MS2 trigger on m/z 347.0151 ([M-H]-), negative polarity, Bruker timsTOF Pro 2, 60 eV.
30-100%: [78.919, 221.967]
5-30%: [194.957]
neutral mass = 348.0222
formula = C14H13BrN4O2
fragments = 221.967 C8H5BrN3-; 78.919 Br-
smiles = C1CC(C(=O)Nc2ccc3cc(Br)cnc3n2)CC(=O)N1
